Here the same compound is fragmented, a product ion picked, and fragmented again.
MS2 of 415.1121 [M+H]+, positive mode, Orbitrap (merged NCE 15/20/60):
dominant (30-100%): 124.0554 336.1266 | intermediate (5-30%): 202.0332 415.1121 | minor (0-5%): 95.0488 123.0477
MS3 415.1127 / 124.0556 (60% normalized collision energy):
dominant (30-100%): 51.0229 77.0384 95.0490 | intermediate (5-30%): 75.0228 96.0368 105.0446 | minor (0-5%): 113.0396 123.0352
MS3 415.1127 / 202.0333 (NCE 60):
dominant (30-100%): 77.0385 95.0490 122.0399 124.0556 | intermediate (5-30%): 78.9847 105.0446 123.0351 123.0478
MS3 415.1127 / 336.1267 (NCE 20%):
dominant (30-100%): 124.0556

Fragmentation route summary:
C21H20FN2O4S+, minus C14H13NO4S gives C7H7FN+
C21H20FN2O4S+, minus C13H11NO2 gives C8H9FNO2S+
C21H20FN2O4S+, minus CH3O2S gives C20H17FN2O2+
Neutral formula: C21H19FN2O4S. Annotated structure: CS(=O)(=O)N(CC(=O)Nc1ccc(Oc2ccccc2)cc1)c1ccccc1F. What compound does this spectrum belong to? 2-[2-fluoro(methylsulfonyl)anilino]-N-(4-phenoxyphenyl)acetamide.
